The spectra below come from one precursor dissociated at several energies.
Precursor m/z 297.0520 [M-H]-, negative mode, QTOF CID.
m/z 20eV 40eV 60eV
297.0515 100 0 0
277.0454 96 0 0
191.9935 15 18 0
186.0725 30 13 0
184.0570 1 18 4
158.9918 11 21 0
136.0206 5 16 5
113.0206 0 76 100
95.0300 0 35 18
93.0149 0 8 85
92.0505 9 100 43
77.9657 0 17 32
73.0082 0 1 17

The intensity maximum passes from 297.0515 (C13H11F2N2O2S-) at low energy to 113.0206 (C6H3F2-) at high energy.
1. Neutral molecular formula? C13H12F2N2O2S
2. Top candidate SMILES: O=S(=O)(NCCc1cccnc1)c1cccc(F)c1F
